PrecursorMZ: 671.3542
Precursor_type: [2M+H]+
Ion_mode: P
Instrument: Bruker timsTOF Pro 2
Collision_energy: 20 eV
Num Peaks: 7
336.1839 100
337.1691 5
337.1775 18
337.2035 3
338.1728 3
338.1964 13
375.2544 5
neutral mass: 335.1733
formula: C18H25NO5
